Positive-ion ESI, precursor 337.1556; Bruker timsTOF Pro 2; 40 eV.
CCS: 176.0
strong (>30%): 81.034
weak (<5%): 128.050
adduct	[M+H]+
formula	C20H20N2O3
fragments	128.050 C9H6N+, 81.034 C5H5O+
rdbe	12
smiles	O=C(c1nccc2ccccc12)N(Cc1ccco1)CC1CCCO1
